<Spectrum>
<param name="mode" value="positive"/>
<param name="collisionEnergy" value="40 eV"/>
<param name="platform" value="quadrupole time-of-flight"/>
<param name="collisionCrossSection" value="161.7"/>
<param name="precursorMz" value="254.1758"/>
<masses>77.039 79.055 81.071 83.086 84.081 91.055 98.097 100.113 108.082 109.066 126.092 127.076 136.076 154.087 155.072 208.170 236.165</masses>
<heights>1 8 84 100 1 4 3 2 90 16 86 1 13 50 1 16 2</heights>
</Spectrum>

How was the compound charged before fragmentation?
[M+H]+
MolecularFormula:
C14H23NO3
Which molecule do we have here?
3-(cyclohexylcarbamoyl)cyclohexane-1-carboxylic acid
Elucidated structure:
O=C(O)C1CCCC(C(=O)NC2CCCCC2)C1
